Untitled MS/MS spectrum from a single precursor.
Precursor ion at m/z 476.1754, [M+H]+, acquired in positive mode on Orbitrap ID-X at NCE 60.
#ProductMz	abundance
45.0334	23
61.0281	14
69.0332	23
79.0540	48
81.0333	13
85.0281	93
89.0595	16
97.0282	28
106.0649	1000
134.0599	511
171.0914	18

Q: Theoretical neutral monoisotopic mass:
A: 475.1690
Q: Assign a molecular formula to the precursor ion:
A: C20H30NO12+
Q: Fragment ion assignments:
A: 134.0599 C8H8NO+; 106.0649 C7H8N+; 85.0281 C4H5O2+; 79.0540 C6H7+
Q: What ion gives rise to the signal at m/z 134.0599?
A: C8H8NO+
Q: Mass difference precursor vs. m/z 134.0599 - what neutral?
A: C12H22O11
Q: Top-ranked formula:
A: C20H29NO12
Q: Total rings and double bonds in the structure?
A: 7
Q: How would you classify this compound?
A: Fatty acyl glycosides
Q: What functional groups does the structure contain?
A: amide; alcohol; glycoside; benzene ring
Q: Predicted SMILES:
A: NC(=O)C(OC1OC(COC2OC(CO)C(O)C(O)C2O)C(O)C(O)C1O)c1ccccc1
